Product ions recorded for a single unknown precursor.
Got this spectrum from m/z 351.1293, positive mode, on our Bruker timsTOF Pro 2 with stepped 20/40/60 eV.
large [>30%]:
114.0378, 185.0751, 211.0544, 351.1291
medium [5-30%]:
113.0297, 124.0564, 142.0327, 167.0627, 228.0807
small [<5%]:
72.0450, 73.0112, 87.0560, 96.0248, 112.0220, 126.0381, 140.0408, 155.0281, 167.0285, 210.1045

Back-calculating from [M+H]+, 351.1293 - 1.0073 yields a neutral mass of 350.1220 Da.
Accurate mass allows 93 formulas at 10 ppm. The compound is C16H19FN4O2S (+2.1 ppm, 9 rings plus double bonds).
So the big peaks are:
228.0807 C9H14N3O2S+, loss of C7H6FN
211.0544 C9H11N2O2S+, loss of C7H9FN2
167.0627 C8H11N2S+, loss of C8H9FN2O2
140.0408 C6H8N2S+, loss of C10H12FN2O2
124.0564 C7H7FN+, loss of C9H13N3O2S
112.0220 C5H6NS+, loss of C11H14FN3O2
72.0450 C3H6NO+, loss of C13H14FN3OS
Assign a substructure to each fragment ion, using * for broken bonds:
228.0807 *NC(=O)N1CCOC(c2nc(C)cs2)C1
211.0544 *C(=O)N1CCOC(c2nc(C)cs2)C1
124.0564 *C(C)c1cncc(F)c1
112.0220 *C(*)c1nc(C)cs1
In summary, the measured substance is c1(C)csc(C2CN(C(=O)NC(C)c3cncc(F)c3)CCO2)n1, of composition C16H19FN4O2S.
